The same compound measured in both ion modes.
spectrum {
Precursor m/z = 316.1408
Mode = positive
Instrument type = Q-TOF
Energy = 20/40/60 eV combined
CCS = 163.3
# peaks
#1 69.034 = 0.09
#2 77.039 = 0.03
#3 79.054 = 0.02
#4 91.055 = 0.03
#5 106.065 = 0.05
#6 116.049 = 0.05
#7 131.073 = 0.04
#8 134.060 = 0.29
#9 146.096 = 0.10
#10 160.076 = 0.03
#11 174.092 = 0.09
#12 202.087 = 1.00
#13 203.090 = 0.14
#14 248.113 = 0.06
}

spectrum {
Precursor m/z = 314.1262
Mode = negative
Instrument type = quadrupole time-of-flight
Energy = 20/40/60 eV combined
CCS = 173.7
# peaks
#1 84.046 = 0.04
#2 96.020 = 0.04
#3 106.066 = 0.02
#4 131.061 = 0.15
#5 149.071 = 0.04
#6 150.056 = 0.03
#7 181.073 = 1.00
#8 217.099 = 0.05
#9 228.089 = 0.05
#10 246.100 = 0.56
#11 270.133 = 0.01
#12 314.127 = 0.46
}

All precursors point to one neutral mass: 315.1335 from 316.1408 as [M+H]+, 315.1335 from 314.1262 as [M-H]-.
Formula: C15H17N5O3
Fragments: from the [M+H]+ precursor, 202.087 C12H12NO2+; 174.092 C11H12NO+; 146.096 C10H12N+; 134.060 C8H8NO+; 69.034 C4H5O+
Smiles: CN(C(=O)C1CC1)c1ccccc1C(=O)NCc1n[nH]c(=O)[nH]1
Name: 2-(N-methylcyclopropaneamido)-N-[(5-oxo-4,5-dihydro-1H-1,2,4-triazol-3-yl)methyl]benzamide
